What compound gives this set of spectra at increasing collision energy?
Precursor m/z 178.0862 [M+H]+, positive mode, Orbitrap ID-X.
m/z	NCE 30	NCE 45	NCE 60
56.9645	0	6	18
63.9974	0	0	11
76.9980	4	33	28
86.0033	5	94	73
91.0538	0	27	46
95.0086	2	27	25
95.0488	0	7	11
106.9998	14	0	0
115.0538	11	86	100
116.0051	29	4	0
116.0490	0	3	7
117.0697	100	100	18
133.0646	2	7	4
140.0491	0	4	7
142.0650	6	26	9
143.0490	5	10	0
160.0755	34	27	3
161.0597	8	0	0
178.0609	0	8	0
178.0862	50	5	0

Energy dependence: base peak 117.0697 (C9H9+) at low CE -> 115.0538 (C9H7+) at high CE.
FRAGMENTS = 160.0755 C10H10NO+, 142.0650 C10H8N+, 117.0697 C9H9+, 115.0538 C9H7+, 95.0488 C6H7O+, 91.0538 C7H7+
FORMULA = C10H11NO2
SMILES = O=C(O)c1cccc2c1CCNC2
